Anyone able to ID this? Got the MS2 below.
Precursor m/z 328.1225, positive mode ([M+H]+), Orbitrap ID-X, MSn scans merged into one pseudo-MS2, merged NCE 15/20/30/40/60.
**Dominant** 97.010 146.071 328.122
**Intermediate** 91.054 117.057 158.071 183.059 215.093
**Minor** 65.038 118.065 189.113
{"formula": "C16H17N5OS", "smiles": "O=C(NCCn1cc(-c2ccncc2)cn1)NCc1cccs1", "name": "3-{2-[4-(pyridin-4-yl)-1H-pyrazol-1-yl]ethyl}-1-[(thiophen-2-yl)methyl]urea"}
